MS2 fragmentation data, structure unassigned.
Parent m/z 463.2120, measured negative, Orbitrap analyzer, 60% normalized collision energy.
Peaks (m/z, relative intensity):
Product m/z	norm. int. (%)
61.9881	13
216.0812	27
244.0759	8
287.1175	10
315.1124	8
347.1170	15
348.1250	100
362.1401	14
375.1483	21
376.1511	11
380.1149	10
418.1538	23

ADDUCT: [M-H]-
FORMULA: C29H28N4O2
SMILES: CCNC(=O)C#Cc1ccc2c(C(=Nc3ccc(CN(C)C)cc3)c3ccccc3)c(O)[nH]c2c1
